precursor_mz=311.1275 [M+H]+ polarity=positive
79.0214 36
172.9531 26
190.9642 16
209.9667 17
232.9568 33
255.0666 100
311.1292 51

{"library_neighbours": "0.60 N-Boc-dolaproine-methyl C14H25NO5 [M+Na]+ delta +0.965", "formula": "C19H18O4", "instrument": "Orbitrap ID-X", "collision_energy": "NCE 20%"}
